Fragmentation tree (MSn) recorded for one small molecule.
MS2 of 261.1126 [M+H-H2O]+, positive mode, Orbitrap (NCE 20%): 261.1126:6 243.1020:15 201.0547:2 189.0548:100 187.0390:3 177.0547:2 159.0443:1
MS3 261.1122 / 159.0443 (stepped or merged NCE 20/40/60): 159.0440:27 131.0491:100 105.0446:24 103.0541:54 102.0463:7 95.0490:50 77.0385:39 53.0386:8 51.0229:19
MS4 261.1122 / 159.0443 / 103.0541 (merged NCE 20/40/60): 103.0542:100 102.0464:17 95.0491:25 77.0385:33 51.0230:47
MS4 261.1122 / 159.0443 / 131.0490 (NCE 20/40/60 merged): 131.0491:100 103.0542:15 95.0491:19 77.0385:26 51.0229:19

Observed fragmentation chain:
C15H17O4+, minus C5H10O2 gives C10H7O2+, minus C2O2 gives C8H7+
C15H17O4+, minus C5H10O2 gives C10H7O2+, minus CO gives C9H7O+
Q: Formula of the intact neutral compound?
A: C15H18O5
Q: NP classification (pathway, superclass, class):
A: Shikimates and Phenylpropanoids > Coumarins > Simple coumarins
Q: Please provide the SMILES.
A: COc1ccc2ccc(=O)oc2c1CC(O)C(C)(C)O
Q: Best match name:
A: Meranzin
